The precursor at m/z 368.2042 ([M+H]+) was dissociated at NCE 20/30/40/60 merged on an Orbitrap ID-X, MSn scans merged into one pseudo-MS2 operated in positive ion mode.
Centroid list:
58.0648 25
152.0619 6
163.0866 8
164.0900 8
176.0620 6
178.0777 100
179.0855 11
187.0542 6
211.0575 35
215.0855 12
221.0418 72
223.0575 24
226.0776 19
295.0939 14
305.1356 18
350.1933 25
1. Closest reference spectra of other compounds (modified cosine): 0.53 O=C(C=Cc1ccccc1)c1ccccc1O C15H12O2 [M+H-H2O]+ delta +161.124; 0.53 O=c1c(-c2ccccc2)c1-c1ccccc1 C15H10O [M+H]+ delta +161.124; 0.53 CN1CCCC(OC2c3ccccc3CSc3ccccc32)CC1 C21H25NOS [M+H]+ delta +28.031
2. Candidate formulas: C23H29NOS (-0.2 ppm), C15H25N7O4 (+0.3 ppm), C13H27F2N7OS (+0.9 ppm), C10H25F4N7O3 (+3.9 ppm), C14H29N3O8 (+4.0 ppm); 17 CHNOPSFCl formulas within 5 ppm
3. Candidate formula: C23H29NOS
4. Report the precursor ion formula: C23H30NOS+
5. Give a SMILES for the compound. CN(C)CC1CCCCC1C1(O)c2ccccc2CSc2ccccc21
